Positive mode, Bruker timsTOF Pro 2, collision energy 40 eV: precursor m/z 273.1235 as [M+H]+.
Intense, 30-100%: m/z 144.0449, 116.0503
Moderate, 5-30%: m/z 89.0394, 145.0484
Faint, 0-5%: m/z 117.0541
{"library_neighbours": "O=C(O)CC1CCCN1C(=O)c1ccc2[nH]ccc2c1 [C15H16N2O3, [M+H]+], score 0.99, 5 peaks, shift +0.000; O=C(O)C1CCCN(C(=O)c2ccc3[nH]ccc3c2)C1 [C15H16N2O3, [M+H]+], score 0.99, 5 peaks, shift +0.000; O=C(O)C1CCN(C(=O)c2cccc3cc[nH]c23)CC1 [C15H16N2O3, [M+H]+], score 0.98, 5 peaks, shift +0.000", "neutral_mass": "272.1161", "candidate_formulas": "C15H16N2O3 (+0.5 ppm), C11H20F3O2P (+3.4 ppm), C10H16F4N2O2 (+5.3 ppm), C15H16F4 (-9.5 ppm); 28 CHNOPSFCl formulas within 10 ppm", "formula": "C15H16N2O3", "fragments": "144.0449 C9H6NO+; 116.0503 C8H6N+", "smiles": "O=C(O)CC1CCCN1C(=O)c1cccc2cc[nH]c12"}
